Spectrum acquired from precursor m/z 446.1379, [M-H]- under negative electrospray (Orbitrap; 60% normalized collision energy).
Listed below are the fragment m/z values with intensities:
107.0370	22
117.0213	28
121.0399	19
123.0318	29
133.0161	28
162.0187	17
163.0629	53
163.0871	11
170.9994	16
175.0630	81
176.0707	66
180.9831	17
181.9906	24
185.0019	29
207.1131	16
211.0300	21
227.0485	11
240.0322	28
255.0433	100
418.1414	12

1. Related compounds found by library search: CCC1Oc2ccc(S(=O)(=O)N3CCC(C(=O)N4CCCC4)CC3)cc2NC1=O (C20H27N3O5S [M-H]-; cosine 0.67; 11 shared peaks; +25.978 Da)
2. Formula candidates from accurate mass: C19H24F3N3O4S (+2.7 ppm), C21H25N3O6S (-2.8 ppm), C18H35Cl2NO3S2 (+3.7 ppm); 110 CHNOPSFCl formulas within 5 ppm
3. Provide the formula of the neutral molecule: C21H25N3O6S
4. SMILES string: CCC1Oc2ccc(S(=O)(=O)N3CCC(C(=O)NCc4ccco4)CC3)cc2NC1=O
5. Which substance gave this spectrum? 1-[(2-ETHYL-3-OXO-3,4-DIHYDRO-2H-1,4-BENZOXAZIN-6-YL)SULFONYL]-N-[(FURAN-2-YL)METHYL]PIPERIDINE-4-CARBOXAMIDE
